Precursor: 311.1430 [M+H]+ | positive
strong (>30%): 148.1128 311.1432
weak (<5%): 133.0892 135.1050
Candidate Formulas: C13H16F2N6O (+1.2 ppm), C15H22N2O3S (+2.0 ppm), C13H27O4PS (-3.4 ppm), C15H19FN2O4 (+9.2 ppm), C12H24Cl2N4O (+9.7 ppm); 37 CHNOPSFCl formulas within 10 ppm
Formula: C15H22N2O3S
Fragments: 148.1128 C10H14N+; 135.1050 C9H13N+
Smiles: CCc1cccc(C)c1NCC(=O)NC1CCS(=O)(=O)C1
Instrument: Bruker timsTOF Pro 2
Collision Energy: 20 eV
Ccs: 176.6
